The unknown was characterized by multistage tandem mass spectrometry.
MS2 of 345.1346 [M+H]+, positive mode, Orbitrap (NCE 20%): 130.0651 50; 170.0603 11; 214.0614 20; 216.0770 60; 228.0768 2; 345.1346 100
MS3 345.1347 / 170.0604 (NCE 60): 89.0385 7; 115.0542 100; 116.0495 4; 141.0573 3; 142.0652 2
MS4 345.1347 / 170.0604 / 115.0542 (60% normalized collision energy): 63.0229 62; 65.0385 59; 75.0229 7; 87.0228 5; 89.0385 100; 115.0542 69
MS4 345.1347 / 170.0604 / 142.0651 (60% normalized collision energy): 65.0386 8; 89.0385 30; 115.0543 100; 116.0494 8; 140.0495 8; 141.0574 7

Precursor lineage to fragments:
C20H17N4O2+, minus C9H9N3O gives C11H8NO+, minus C2HNO gives C9H7+
C20H17N4O2+, minus C9H9N3O gives C11H8NO+, minus CO gives C10H8N+
FORMULA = C20H16N4O2
SMILES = O=C1NCc2nc3ccccc3c(=O)n2C1Cc1c[nH]c2ccccc12
NAME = Glyantrypine
REPORTED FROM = Aspergillus clavatus
